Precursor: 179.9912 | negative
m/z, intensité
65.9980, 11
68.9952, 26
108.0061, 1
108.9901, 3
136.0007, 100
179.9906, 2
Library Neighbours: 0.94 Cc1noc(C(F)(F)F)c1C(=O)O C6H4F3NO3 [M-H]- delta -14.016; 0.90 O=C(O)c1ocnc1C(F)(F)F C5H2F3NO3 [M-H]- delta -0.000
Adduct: [M-H]-
Formula: C5H2F3NO3
Fragments: 68.9952 CF3-, 65.9980 C3NO-
Rdbe: 4
Groups: carboxylic acid; trifluoromethyl
Smiles: O=C(O)c1coc(C(F)(F)F)n1
Instrument: Orbitrap ID-X
Collision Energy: NCE 20
